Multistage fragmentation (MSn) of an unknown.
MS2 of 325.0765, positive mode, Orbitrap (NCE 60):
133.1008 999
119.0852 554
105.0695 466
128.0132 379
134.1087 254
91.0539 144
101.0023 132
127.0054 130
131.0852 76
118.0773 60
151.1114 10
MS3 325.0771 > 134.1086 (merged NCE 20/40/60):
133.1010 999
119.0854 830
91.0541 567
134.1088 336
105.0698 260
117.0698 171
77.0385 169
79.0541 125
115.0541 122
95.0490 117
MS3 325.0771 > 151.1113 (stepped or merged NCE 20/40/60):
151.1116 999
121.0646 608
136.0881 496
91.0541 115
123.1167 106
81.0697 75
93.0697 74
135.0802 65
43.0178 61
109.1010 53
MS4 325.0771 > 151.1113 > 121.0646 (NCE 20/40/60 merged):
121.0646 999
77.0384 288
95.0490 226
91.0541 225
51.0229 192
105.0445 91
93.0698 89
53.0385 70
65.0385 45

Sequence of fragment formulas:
C15H18ClN2O2S+ -(C5H4ClN2O2S)-> C10H14+
Question: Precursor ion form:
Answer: [M+H]+
Question: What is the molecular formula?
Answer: C15H17ClN2O2S
Question: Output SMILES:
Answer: Cc1c(C)cc(C)c(C)c1S(=O)(=O)Nc1ccc(Cl)cn1
